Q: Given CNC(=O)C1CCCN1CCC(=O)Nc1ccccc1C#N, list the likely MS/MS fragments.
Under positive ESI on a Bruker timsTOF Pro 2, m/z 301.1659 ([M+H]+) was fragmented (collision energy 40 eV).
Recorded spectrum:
242.130/0.49 = C14H16N3O+
173.072/0.30 = C10H9N2O+
155.062/0.03 = C10H7N2+
145.077/0.04 = C9H9N2+
145.041/0.65 = C8H5N2O+
143.061/0.18 = C9H7N2+
141.103/0.39 = C7H13N2O+
131.061/0.03 = C8H7N2+
117.046/0.06 = C7H5N2+
82.066/1.00 = C5H8N+
80.050/0.02 = C5H6N+
70.066/0.61 = C4H8N+
CCS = 168.3
